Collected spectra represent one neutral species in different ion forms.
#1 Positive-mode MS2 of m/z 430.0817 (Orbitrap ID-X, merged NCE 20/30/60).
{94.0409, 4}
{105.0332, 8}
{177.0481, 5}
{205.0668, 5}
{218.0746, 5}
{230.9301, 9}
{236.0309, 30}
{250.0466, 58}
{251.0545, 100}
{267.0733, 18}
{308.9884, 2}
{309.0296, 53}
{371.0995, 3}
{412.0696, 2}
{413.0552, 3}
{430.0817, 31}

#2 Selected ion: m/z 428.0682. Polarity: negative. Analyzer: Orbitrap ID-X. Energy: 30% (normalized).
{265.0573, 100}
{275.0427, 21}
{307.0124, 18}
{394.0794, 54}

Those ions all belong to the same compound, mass 429.0744 from 430.0817 as [M+H]+, 429.0755 from 428.0682 as [M-H]-.
Question: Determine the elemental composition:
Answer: C19H19N5OS3
Question: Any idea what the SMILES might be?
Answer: CSc1nc(NNC(=S)NC(=O)c2ccccc2)c2c3c(sc2n1)CCCC3
